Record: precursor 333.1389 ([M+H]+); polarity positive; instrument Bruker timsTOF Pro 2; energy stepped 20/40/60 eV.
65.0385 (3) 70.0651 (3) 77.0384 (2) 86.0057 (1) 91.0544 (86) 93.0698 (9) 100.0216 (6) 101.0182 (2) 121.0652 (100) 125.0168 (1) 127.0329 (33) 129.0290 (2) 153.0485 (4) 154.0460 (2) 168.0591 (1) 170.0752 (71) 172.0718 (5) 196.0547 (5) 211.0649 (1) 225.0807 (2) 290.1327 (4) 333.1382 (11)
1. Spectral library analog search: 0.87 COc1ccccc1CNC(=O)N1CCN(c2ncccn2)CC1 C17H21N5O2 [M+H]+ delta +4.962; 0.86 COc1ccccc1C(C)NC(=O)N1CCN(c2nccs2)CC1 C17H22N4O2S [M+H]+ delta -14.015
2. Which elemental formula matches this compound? C16H20N4O2S
3. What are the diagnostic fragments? 91.0544 = benzyl/tropylium, 77.0384 = phenyl
4. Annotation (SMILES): c1ccc(CNC(=O)N2CCN(c3nccs3)CC2)c(OC)c1
